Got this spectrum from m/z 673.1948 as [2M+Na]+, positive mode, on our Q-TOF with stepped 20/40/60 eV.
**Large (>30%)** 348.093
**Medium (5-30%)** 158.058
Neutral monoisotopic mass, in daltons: 325.1038
Ion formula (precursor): C30H28F6N6NaO4+
Fragment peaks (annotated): 348.093 C15H14F3N3NaO2+; 158.058 C8H9NNaO+
Write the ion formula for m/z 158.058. C8H9NNaO+
Write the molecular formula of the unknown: C15H14F3N3O2
What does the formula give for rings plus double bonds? 9
Key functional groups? amide; pyridine; trifluoromethyl
Structure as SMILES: Cc1cc(C)c(CNC(=O)c2ccc(C(F)(F)F)cn2)c(=O)[nH]1
